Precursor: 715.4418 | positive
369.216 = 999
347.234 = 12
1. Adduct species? [2M+Na]+
2. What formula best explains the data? C20H30N2O3
3. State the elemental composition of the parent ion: C40H60N4NaO6+
4. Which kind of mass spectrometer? Bruker timsTOF Pro 2
5. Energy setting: 40 eV
6. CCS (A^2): 267.0
